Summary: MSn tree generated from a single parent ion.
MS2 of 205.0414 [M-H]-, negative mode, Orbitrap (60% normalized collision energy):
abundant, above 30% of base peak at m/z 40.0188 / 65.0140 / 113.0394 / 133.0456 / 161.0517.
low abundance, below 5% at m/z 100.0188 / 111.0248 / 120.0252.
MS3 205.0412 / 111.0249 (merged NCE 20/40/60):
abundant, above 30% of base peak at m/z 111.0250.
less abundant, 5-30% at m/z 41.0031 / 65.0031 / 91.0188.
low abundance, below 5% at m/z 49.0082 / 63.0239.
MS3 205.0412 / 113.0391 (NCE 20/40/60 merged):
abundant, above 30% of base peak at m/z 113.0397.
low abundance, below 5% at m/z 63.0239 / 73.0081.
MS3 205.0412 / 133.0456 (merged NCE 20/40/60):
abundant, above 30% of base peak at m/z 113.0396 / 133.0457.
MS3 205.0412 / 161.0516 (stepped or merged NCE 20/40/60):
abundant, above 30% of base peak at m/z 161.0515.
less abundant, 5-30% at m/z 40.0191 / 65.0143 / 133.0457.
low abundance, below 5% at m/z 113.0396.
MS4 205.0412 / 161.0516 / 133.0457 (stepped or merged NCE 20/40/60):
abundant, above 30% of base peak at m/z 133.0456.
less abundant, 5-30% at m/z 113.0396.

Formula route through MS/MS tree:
C10H6FN2O2-, minus CO2 gives C9H6FN2-, minus N2 gives C9H6F-
Q: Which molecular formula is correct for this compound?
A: C10H7FN2O2
Q: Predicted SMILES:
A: c1(F)ccc(-c2[nH]ncc2C(=O)O)cc1
Q: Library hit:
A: 3-(4-fluorophenyl)-1H-pyrazole-4-carboxylic acid
